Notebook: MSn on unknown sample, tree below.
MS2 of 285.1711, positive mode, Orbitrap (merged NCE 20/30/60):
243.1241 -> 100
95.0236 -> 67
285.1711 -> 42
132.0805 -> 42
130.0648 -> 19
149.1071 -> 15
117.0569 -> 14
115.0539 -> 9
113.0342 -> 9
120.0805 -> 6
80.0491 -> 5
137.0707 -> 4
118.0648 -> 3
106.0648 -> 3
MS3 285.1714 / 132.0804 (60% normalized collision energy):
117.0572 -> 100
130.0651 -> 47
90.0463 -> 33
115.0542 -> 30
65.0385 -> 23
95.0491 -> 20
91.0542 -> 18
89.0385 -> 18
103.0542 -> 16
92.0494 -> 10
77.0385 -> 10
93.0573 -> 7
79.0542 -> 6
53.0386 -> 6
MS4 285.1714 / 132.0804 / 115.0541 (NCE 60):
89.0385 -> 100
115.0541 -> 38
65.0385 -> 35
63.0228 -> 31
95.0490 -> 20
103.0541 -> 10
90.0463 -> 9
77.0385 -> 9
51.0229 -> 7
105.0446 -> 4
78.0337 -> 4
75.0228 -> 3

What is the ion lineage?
C16H21N4O+, minus C7H11N3O gives C9H10N+, minus H3N gives C9H7+
{"adduct": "[M+H]+", "formula": "C16H20N4O", "smiles": "CC(C)n1nccc1C(=O)N1CCCC1c1cccnc1"}
